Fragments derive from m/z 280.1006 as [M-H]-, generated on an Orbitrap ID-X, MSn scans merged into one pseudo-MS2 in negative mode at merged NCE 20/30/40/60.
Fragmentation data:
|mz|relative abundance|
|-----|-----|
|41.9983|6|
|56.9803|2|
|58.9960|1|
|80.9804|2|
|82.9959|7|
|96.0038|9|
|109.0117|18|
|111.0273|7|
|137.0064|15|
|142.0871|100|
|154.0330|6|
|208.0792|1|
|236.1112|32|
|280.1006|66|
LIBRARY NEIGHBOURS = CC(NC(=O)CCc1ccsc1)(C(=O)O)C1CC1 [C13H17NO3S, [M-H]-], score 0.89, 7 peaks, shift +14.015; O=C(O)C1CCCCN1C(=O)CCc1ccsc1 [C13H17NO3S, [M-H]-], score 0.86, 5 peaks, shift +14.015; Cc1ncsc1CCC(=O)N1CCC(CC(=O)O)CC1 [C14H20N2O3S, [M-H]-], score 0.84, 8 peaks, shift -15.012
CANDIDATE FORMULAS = C9H20ClN5OS (+0.6 ppm), C8H20N5O2PS (+1.2 ppm), C14H19NO3S (-2.4 ppm); 9 CHNOPSFCl formulas within 5 ppm
FORMULA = C14H19NO3S
FRAGMENTS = 236.1112 C13H18NOS-, 142.0871 C7H12NO2-, 137.0064 C7H5OS-, 109.0117 C6H5S-, 96.0038 C5H4S-
SMILES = O=C(O)CC1CCN(C(=O)CCc2ccsc2)CC1
